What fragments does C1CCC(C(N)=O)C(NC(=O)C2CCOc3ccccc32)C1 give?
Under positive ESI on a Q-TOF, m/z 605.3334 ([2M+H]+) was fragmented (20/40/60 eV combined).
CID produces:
286.144 (100, C17H20NO3+), 303.171 (74, C17H23N2O3+), 109.065 (18, C7H9O+), 126.092 (6, C7H12NO+), 81.070 (3, C6H9+)
CCS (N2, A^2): 238.4
